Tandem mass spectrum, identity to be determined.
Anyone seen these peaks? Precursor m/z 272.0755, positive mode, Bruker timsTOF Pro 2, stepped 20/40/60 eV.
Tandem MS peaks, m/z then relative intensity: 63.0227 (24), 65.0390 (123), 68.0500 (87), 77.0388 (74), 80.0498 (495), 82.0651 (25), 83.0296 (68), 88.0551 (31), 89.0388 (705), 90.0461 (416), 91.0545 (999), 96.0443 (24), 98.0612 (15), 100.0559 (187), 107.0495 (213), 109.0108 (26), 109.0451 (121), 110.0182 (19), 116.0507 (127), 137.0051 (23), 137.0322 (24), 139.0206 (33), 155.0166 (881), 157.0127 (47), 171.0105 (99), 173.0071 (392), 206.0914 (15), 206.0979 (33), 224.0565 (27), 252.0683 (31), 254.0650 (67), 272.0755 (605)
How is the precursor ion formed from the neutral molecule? [M+H-CH3OH]+. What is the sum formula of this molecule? C13H18FNO4S. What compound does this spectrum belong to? [(2S,4S)-4-fluoro-1-[3-(methoxymethyl)benzenesulfonyl]pyrrolidin-2-yl]methanol. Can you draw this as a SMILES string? FC1CC(CO)N(S(=O)(=O)c2cccc(COC)c2)C1.
